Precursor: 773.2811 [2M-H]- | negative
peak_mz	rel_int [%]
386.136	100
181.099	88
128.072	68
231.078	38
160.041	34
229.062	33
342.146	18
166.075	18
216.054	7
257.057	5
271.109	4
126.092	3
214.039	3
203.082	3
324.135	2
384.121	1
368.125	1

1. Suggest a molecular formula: C19H21N3O6
2. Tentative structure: C1CCC(C(=O)O)CN1C(=O)CN(C)C(=O)c1ccc2c(c1)C(=O)N(C)C2=O
3. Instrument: Bruker timsTOF Pro 2
4. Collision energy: 60 eV
5. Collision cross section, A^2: 257.5
